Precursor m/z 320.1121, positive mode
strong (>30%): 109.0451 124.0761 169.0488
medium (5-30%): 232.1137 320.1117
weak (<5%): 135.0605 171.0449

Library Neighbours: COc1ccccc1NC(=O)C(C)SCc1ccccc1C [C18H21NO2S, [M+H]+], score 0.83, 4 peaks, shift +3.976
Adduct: [M+H]+
Formula: C17H18FNO2S
Diagnostic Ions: 109.0451 = fluorobenzyl
Smiles: COc1ccccc1NC(=O)C(C)SCc1ccccc1F
Instrument: Bruker timsTOF Pro 2
Collision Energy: 20 eV
Ccs: 165.0
